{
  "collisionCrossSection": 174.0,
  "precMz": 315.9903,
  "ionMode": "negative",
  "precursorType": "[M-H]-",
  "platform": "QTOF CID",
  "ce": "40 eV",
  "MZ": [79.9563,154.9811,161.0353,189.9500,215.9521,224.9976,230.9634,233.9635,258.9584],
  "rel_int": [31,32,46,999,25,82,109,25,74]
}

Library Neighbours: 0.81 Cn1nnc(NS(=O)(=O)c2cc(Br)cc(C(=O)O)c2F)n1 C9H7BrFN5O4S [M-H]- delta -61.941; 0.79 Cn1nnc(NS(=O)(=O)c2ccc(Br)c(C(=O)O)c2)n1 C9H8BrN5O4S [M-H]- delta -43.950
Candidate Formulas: C9H8ClN5O4S (-3.1 ppm), C14H8Cl2F3N (-3.2 ppm), C11H9Cl2F4NO (-6.8 ppm), C10H6ClF2N5OS (+8.2 ppm), C12H12ClNO3S2 (+9.0 ppm); 74 CHNOPSFCl formulas within 10 ppm
Formula: C9H8ClN5O4S
Fragments: 154.9811 C6H3O3S-, 79.9563 O3S-
Smiles: Cn1nnc(NS(=O)(=O)c2ccc(C(=O)O)c(Cl)c2)n1
